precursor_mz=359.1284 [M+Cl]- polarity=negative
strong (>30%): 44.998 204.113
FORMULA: C18H20N4O2
RDBE: 11
NAME: 1,4-Piperazinedicarboxanilide
SMILES: O=C(Nc1ccccc1)N1CCN(C(=O)Nc2ccccc2)CC1
INSTRUMENT: Orbitrap ID-X
COLLISION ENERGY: NCE 20
